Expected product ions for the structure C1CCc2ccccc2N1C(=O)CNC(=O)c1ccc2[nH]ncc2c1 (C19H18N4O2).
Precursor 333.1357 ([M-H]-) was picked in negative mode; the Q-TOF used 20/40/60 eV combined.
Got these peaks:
{"mz": [333.1360,200.0469,172.0518,171.0440,156.0561,155.0479,145.0400,144.0570,142.0413,117.0462,116.0389], "int": [100,24,63,4,4,2,4,5,9,12,20], "label": ["C19H17N4O2-","C10H6N3O2-","C9H6N3O-","","C9H6N3-","","C8H5N2O-","C8H6N3-","C8H4N3-","C7H5N2-","C7H4N2-"]}
Ion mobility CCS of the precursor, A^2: 181.0
